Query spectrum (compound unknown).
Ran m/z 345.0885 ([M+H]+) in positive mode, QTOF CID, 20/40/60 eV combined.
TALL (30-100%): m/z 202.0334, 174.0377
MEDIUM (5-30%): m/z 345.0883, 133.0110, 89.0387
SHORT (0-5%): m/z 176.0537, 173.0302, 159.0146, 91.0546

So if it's [M+H]+, the molecule itself is 345.0885 - 1.0073 = 344.0812 Da.
The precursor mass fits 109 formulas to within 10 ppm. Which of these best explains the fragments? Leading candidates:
C10H13FN8O3S -0.9 ppm, 100%
C12H16F4N2O3S -1.6 ppm, 100%
C15H15F3N2O2S +1.7 ppm, 100%
C14H14F2N2O6 -2.2 ppm, 100%
C13H12N8O2S +2.4 ppm, 100%
Coverage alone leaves C15H15F3N2O2S and C14H14F2N2O6 tied. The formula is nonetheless C15H15F3N2O2S (+1.7 ppm, RDBE 8).
Product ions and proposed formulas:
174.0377 C10H8NS+, loss of C5H8F3NO2
89.0387 C7H5+, loss of C8H11F3N2O2S
Fragment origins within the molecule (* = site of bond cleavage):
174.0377 *c1cccc(-c2csc(C)n2)c1
Pretty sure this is Cc1nc(-c2cccc(C(=O)NCCC(O)C(F)(F)F)c2)cs1 - formula checks out as C15H15F3N2O2S.
